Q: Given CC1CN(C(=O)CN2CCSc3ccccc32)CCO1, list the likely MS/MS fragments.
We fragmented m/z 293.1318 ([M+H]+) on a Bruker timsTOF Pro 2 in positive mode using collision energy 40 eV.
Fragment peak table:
164.0532;999
136.0218;982
151.0449;81
130.0655;52
149.0294;46
109.0109;38
CCS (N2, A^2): 169.6
